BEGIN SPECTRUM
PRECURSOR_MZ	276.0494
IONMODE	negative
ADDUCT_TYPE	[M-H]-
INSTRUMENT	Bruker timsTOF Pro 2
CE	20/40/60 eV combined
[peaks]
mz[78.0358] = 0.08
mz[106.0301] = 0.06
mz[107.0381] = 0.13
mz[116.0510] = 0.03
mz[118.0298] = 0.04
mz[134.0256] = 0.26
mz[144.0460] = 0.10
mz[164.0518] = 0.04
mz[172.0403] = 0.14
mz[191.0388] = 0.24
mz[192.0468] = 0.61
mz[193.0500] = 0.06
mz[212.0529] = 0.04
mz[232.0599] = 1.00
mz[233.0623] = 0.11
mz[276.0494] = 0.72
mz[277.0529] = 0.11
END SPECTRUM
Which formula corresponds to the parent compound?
C11H10F3NO4
Library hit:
2-hydroxy-5-(3,3,3-trifluoro-2-methylpropanamido)benzoic acid
Give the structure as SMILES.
CC(C(=O)Nc1ccc(O)c(C(=O)O)c1)C(F)(F)F
